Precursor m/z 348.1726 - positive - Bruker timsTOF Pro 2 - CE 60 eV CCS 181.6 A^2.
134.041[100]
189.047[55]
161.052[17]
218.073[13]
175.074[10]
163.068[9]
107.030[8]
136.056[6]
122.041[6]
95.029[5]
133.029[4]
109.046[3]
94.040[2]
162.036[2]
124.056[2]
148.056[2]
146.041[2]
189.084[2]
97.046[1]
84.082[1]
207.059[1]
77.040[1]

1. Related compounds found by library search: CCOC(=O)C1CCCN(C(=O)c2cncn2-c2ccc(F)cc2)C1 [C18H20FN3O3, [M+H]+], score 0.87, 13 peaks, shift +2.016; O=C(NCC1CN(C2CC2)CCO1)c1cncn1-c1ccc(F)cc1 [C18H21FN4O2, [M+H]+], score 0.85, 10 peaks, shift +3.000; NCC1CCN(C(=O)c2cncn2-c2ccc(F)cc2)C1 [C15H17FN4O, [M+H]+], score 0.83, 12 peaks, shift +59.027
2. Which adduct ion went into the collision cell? [M+H]+
3. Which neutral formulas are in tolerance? C18H22FN3O3 (+2.3 ppm), C15H27Cl2N5 (+2.8 ppm), C15H23F6NO (-8.8 ppm), C9H26ClN7O5 (-8.8 ppm), C17H30ClNO2S (-9.4 ppm); 51 CHNOPSFCl formulas within 10 ppm
4. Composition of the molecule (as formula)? C18H22FN3O3
5. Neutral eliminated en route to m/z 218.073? C7H14O2
6. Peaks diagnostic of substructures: 109.046 = fluorobenzyl
7. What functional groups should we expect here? amide; methoxy; benzene ring; morpholine; imidazole; aryl fluoride
8. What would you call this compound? 4-[1-(4-fluorophenyl)-1H-imidazole-5-carbonyl]-6-(methoxymethyl)-2,2-dimethylmorpholine
9. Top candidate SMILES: COCC1CN(C(=O)c2cncn2-c2ccc(F)cc2)CC(C)(C)O1
